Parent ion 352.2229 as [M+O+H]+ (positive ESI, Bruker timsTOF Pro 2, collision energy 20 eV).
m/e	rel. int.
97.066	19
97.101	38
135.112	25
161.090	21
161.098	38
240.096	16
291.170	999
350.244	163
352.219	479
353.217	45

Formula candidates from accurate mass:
C18H29N3O3 (-0.5 ppm), C12H30N7O2P (+2.5 ppm), C11H26FN9O2 (+4.1 ppm), C16H34NO4P (-5.5 ppm); 15 CHNOPSFCl formulas within 10 ppm
Which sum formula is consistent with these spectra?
C18H29N3O3
Which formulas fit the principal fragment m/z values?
291.170 C16H23N2O3+
Structure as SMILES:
CN(C)CC(CO)NC(=O)CNC(=O)c1ccc(C(C)(C)C)cc1
Putative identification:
2-[(4-tert-butylphenyl)formamido]-N-[1-(dimethylamino)-3-hydroxypropan-2-yl]acetamide
